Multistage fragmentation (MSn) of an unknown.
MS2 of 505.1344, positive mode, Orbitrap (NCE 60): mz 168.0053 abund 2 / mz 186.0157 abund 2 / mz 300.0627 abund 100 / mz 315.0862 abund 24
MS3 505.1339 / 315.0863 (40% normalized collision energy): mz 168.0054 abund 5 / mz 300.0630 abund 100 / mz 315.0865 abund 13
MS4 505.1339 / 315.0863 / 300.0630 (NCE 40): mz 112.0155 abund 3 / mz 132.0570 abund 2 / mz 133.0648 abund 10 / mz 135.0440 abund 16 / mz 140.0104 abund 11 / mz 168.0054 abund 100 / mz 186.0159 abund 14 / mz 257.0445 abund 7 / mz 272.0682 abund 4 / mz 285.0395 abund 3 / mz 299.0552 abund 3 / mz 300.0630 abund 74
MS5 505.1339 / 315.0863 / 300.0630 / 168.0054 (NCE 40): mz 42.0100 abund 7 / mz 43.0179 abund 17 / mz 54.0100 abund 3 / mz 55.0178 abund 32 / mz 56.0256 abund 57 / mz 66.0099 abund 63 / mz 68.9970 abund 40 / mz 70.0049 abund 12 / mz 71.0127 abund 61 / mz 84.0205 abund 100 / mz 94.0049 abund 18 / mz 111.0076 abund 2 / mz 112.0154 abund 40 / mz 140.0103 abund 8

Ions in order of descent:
C24H25O12+, minus C7H10O6 gives C17H15O6+, minus CH3 gives C16H12O6+
Give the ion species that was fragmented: [M+H]+
Top-ranked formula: C24H24O12
Compound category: Flavonoids
Tentative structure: COC(=O)C1OC(Oc2cc3oc(-c4ccc(OC)cc4)cc(=O)c3c(O)c2OC)C(O)C(O)C1O
Which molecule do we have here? Comanthosid A
